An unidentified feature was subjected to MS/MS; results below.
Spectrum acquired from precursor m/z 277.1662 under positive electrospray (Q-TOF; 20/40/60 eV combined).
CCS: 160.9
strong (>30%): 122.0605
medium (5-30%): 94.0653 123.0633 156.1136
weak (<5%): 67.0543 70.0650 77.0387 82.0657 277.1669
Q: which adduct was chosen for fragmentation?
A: [M+H]+
Q: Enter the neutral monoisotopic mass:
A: 276.1586
Q: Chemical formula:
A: C14H20N4O2
Q: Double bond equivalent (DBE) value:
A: 7
Q: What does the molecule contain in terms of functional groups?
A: amide; urea; piperidine
Q: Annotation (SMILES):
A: c1(C)cc(C)[nH]c1C(=O)N1CCC2C(C1)NC(=O)N2C
